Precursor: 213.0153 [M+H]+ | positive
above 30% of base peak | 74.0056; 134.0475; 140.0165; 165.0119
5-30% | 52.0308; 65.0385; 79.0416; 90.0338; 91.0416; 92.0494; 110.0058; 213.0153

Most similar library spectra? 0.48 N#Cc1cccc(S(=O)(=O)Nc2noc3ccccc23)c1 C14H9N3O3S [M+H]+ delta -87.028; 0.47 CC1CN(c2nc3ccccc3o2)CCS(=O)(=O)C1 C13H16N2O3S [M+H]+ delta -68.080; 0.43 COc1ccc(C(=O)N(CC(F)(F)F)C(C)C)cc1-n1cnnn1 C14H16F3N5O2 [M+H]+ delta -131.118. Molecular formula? C8H8N2OS2. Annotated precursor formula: C8H9N2OS2+. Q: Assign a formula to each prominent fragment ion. 165.0119 C7H5N2OS+; 140.0165 C6H6NOS+; 110.0058 C5H4NS+; 92.0494 C6H6N+; 91.0416 C6H5N+; 90.0338 C6H4N+; 74.0056 C2H4NS+. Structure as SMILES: C1(SC)=N[S+]([O-])c2ccccc2N1. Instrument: Orbitrap ID-X, MSn scans merged into one pseudo-MS2. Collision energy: NCE 20/30/40/60 merged.
